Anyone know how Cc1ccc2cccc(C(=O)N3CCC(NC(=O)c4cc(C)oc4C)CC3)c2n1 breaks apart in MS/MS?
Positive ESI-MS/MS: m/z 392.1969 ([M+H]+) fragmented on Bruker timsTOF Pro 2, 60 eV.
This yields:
m/z:
170.0604; 142.0656; 115.0546; 140.0498; 141.0573; 123.0443
Abund:
100; 95; 76; 3; 3; 3
annotation:
C11H8NO+; C10H8N+; -; C10H6N+; C10H7N+; C7H7O2+
CCS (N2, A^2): 194.1
